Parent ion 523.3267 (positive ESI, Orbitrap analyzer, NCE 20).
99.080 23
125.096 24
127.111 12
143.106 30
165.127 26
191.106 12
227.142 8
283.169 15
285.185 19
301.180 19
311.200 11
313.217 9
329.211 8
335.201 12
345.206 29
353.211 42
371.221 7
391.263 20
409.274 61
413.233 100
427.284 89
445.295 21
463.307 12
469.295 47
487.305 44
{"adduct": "[M+H]+", "neutral_mass": "522.3193", "formula": "C29H46O8", "fragments": "487.305 C29H43O6+; 469.295 C29H41O5+; 427.284 C27H39O4+; 413.233 C25H33O5+; 409.274 C27H37O3+", "class": "Lipids and lipid-like molecules > Steroids and steroid derivatives", "groups": "ester, ketone, alcohol, steroid-type tetracycle", "smiles": "CC(=O)OC1CC2C(=O)C=C3C(CCC4(C)C(C(C)(O)C(O)CCC(C)(C)O)CCC34O)C2(C)CC1O", "name": "3-O-Acetyl-20-hydroxyecdysone"}
